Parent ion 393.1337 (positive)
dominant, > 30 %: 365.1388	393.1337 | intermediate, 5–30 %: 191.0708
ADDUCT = [M+H-H2O]+
CANDIDATE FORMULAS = C10H20F5N8O2P (+0.7 ppm), C13H26ClF3N4O3S (+0.9 ppm), C23H22O7 (+1.1 ppm); 99 CHNOPSFCl formulas within 5 ppm
FORMULA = C23H22O7
PRECURSOR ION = C23H21O6+
FRAGMENTS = 365.1388 C22H21O5+; 191.0708 C11H11O3+
GROUPS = ketone; alcohol; methoxy; benzene ring
SMILES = COc1cc2c(cc1OC)C1(O)C(=O)c3ccc4c(c3OC1CO2)C=CC(C)(C)O4
NAME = Tephrosin
REPORTED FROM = Derris trifoliata, Amorpha fruticosa, Millettia dura, Tephrosia vogelii and others
INSTRUMENT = Orbitrap ID-X
COLLISION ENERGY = stepped or merged NCE 20/30/60
